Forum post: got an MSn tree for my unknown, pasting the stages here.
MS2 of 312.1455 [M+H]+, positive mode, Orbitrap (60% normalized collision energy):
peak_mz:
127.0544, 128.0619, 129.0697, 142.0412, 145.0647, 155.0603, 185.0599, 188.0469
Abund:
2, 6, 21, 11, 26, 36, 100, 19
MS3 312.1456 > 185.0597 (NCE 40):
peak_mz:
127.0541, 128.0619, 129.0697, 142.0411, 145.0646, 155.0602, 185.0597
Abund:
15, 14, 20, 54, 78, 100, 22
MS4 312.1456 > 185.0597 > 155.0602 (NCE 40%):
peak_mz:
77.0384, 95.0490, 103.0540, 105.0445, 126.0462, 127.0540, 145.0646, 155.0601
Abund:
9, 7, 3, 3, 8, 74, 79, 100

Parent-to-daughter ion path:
C16H18N5O2+ -(C4H9N5)-> C12H9O2+
1. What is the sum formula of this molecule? C16H17N5O2
2. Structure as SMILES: CCCn1nnc(NC(=O)c2cc3ccccc3cc2OC)n1
